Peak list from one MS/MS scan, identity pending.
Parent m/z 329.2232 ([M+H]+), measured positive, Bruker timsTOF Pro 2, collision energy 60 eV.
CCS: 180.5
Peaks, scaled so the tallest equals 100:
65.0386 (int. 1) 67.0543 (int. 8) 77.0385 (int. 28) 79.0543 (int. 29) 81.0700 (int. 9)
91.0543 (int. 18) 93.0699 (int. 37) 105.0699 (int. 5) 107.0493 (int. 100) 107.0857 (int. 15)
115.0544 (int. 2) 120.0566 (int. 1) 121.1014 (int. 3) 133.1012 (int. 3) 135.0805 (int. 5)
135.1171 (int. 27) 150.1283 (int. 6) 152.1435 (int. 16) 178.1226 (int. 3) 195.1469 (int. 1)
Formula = C20H28N2O2
Smiles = CC(Cc1ccc(O)cc1)NC(=O)N1CC2CC3CC(C2)CC1C3
